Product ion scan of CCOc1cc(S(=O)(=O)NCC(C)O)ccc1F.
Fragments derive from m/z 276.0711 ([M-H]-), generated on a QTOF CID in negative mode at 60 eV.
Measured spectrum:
mz	63.9629	89.0030	90.0109	110.0176	125.0285	126.0124	138.0355
I	2	8	13	100	33	27	4
assignment	O2S-	C6HO-	C6H2O-	C6H3FO-	-	-	-
Collision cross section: 162.4
